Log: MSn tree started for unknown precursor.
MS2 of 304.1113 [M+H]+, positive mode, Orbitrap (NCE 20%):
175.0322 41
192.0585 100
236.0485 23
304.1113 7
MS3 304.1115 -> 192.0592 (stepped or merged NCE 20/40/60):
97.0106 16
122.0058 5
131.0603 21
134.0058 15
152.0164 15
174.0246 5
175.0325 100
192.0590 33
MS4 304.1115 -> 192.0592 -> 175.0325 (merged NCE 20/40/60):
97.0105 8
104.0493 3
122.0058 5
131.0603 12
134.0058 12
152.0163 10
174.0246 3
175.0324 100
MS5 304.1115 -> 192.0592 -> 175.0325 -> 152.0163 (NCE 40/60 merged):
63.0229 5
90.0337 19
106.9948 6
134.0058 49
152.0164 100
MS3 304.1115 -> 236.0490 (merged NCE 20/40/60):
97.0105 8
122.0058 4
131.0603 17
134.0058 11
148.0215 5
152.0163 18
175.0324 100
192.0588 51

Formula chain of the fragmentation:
C15H18N3O2S+ -(C6H8O2)-> C9H10N3S+ -(H3N)-> C9H7N2S+
C15H18N3O2S+ -(C5H8)-> C10H10N3O2S+
Formula: C15H17N3O2S
Smiles: O=C(NCc1nccnc1-c1ccsc1)OC1CCCC1
